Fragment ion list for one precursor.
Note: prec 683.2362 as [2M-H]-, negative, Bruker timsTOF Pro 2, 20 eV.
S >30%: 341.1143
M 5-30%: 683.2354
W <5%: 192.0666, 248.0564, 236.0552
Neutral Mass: 342.1216
Formula: C18H18N2O5
Smiles: Cc1cc(CNC(=O)C2CC(=O)N(c3ccccc3)C2)oc1C(=O)O
